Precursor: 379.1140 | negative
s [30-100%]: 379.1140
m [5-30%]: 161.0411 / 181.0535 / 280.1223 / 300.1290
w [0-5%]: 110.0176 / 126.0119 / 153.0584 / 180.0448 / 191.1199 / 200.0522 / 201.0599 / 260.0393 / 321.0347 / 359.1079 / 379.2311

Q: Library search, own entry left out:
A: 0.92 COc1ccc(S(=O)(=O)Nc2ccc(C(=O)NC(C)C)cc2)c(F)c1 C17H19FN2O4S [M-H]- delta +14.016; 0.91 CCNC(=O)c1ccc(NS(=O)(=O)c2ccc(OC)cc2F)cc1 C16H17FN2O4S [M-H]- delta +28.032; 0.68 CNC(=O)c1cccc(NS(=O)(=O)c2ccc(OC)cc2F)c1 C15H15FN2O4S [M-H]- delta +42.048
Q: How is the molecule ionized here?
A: [M-H]-
Q: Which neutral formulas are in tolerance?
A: C18H21FN2O4S (+1.8 ppm), C10H25FN4O6S2 (+3.5 ppm), C13H16N8O6 (+5.3 ppm), C18H22ClFN4S (-6.6 ppm); 144 CHNOPSFCl formulas within 10 ppm
Q: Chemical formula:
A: C18H21FN2O4S
Q: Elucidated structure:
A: COc1ccc(S(=O)(=O)Nc2ccc(C(=O)NCC(C)C)cc2)c(F)c1
Q: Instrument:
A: Bruker timsTOF Pro 2
Q: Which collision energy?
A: stepped 20/40/60 eV
Q: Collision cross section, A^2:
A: 198.4
